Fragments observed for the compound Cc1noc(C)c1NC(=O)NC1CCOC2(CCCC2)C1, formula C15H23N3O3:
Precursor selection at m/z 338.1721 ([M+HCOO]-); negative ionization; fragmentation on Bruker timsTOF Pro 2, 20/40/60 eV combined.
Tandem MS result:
# DOMINANT (over 30%)
251.141; 292.167
# INTERMEDIATE (5 to 30%)
111.056
# MINOR (up to 5%)
70.030; 277.144
Collision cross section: 185.3
